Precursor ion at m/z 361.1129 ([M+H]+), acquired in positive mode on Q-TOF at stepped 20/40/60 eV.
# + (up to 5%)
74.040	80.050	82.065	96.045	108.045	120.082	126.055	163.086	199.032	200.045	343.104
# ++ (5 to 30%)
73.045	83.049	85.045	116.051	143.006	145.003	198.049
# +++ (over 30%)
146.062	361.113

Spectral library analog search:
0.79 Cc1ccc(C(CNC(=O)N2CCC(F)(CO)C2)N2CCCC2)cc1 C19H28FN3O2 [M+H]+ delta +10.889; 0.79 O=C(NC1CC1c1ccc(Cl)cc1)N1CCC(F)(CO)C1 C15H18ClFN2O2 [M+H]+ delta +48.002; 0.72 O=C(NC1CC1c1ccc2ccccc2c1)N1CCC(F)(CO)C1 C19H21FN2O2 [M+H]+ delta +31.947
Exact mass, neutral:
360.1052
Which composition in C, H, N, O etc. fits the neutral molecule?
C16H19ClF2N2O3
Looking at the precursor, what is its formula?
C16H20ClF2N2O3+
Peak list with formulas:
146.062 C6H9FNO2+; 143.006 C7H5ClF+; 73.045 C4H6F+
Q: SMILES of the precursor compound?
O=C(NC1CCOC1c1ccc(Cl)c(F)c1)N1CCC(F)(CO)C1
Compound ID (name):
rac-N-[(2R,3S)-2-(4-chloro-3-fluorophenyl)oxolan-3-yl]-3-fluoro-3-(hydroxymethyl)pyrrolidine-1-carboxamide
